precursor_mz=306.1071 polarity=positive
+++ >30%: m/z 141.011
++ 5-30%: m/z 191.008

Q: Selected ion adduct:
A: [M+H]+
Q: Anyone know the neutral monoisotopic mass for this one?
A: 305.0994
Q: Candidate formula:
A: C14H18ClF2NO2
Q: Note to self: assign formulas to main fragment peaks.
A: 191.008 C8H6ClF2O+
Q: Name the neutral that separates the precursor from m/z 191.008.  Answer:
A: C6H13NO
Q: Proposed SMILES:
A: OCC1CCC(NCc2ccc(OC(F)F)c(Cl)c2)C1
Q: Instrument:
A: Bruker timsTOF Pro 2
Q: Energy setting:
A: 40 eV
Q: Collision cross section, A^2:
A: 170.8
